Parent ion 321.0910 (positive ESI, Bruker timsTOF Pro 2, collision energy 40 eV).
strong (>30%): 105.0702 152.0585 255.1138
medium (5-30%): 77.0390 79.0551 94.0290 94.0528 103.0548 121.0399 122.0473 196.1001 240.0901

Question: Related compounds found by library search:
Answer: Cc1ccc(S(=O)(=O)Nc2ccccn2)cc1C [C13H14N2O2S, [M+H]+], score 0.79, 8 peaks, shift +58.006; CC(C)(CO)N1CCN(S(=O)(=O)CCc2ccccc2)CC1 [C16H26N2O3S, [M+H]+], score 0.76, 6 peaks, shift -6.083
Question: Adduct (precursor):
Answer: [M+H]+
Question: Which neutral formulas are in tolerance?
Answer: C15H16N2O4S (+2.0 ppm), C12H20ClF3O2S (+3.9 ppm), C10H17ClN6O2S (+4.7 ppm), C9H19Cl2FN4O3 (+5.9 ppm); 78 CHNOPSFCl formulas within 10 ppm
Question: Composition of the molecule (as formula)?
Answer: C15H16N2O4S
Question: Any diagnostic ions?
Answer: 77.0390 = phenyl
Question: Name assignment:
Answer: methyl 2-(3,4-dimethylbenzenesulfonamido)pyridine-4-carboxylate
Question: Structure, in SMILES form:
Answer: COC(=O)c1ccnc(NS(=O)(=O)c2ccc(C)c(C)c2)c1
